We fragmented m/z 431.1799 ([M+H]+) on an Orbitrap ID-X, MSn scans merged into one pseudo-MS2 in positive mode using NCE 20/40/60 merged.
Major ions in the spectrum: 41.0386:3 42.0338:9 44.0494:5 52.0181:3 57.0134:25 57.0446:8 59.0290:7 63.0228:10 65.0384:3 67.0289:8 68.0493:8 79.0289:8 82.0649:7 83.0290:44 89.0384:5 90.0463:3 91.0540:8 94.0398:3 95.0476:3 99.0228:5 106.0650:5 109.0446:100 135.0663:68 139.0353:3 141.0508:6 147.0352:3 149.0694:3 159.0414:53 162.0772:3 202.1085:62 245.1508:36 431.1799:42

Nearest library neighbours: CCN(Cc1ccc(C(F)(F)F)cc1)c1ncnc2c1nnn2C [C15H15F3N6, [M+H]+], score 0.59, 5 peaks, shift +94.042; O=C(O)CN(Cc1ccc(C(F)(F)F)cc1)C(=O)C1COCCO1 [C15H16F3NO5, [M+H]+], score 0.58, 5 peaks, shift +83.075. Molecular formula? C21H21F3N6O. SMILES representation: Cc1nnc2ccc(N3CC4CN(C(=O)Cc5cccc(C(F)(F)F)c5)CC4C3)nn12.
